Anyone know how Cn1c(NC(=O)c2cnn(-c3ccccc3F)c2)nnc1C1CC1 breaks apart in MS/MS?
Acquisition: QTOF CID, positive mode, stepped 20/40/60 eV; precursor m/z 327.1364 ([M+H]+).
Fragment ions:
Mass  RA  label
95.030  51  C6H4F+
107.029  46
114.034  42
118.029  23
122.041  104
133.045  39
134.041  141
141.045  36  C9H5N2+
147.036  25
160.043  20  C9H5FN2+
161.051  45  C9H6FN2+
162.035  42
163.031  21
189.047  999  C10H6FN2O+
327.137  448  C16H16FN6O+
CCS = 180.5
